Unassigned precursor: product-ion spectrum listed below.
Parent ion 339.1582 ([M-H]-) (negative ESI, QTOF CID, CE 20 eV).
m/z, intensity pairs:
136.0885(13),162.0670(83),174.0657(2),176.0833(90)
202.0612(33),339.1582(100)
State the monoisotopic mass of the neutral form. 340.1648
Fragment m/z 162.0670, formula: C8H8N3O-
Anyone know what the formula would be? C17H20N6O2
Count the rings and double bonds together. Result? 11
What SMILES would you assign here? C1C(NC(=O)Cc2c(C)nc3cc(=O)[nH]n3c2C)CC1c1ncc[nH]1
